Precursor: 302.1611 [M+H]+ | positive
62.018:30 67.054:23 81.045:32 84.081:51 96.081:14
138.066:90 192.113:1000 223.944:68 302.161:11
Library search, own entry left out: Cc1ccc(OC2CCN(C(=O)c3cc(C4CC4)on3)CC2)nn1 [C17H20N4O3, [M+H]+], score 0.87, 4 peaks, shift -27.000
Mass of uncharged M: 301.1539
Best-fit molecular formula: C15H19N5O2
Calculate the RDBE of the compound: 9
Structure, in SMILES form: n1cccn1CC(=O)N1CCCC(Oc2ccc(C)nn2)C1
Which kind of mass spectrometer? Orbitrap ID-X
Which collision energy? NCE 20%
